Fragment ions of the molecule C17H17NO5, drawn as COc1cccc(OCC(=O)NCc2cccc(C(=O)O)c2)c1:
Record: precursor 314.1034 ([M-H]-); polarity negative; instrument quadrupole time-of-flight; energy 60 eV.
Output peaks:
80.027 (9.6)(C5H4O-) 92.027 (2.6)(C6H4O-) 93.035 (6.3)(C6H5O-)
107.038 (29.1) 108.022 (100.0)(C6H4O2-) 122.061 (11.1)(C7H8NO-)
123.045 (18.4)(C7H7O2-) 196.077 (2.1)
Collision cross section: 173.4
